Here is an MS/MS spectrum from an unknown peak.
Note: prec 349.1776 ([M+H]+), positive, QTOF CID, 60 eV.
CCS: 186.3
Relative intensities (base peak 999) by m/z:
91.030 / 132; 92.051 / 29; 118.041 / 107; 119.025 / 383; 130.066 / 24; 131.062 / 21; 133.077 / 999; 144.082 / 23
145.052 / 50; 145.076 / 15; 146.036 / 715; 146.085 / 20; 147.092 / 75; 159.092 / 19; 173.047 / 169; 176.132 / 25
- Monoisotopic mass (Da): 348.1699
- Any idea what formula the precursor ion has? C19H21N6O+
- Major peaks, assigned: 173.047 C8H5N4O+, 147.092 C9H11N2+, 133.077 C8H9N2+, 119.025 C6H3N2O+, 91.030 C5H3N2+
- Fragment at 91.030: C5H3N2+
- What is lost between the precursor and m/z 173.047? C11H16N2
- Provide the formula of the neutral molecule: C19H20N6O
- In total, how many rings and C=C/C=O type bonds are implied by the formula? 13
- Which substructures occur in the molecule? amide, aniline nitrogen, benzene ring, pyridine
- Write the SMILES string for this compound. CC1CN(C)c2ccccc2N(C(=O)c2ccc(-n3cncn3)nc2)C1
